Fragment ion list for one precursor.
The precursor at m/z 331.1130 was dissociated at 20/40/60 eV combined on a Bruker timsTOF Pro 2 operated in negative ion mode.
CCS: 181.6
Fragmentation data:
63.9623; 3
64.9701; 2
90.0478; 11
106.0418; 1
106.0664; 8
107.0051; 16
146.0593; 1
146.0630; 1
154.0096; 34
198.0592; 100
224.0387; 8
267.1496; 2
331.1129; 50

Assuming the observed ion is [M-H]-, M is 331.1130 + 1.0073 = 332.1203 Da.
Accurate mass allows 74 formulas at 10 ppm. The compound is C17H20N2O3S (+2.4 ppm, 9 rings plus double bonds).
Formulas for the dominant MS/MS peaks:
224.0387 C10H10NO3S-, loss of C7H9N
198.0592 C9H12NO2S-, loss of C8H7NO
154.0096 C7H6O2S-, loss of C10H13N2O
107.0051 C2H5NO2S-, loss of C15H14NO
106.0664 C7H8N-, loss of C10H11NO3S
90.0478 C7H6-, loss of C10H13N2O3S
Bond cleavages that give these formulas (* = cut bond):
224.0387 *C(=O)Cc1ccc(S(=O)(=O)NCC)cc1
198.0592 *Cc1ccc(S(=O)(=O)NCC)cc1
154.0096 *Cc1ccc(S(*)(=O)=O)cc1
107.0051 *S(=O)(=O)NCC
The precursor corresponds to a C17H20N2O3S species with structure CCNS(=O)(=O)c1ccc(CC(=O)Nc2ccccc2C)cc1.
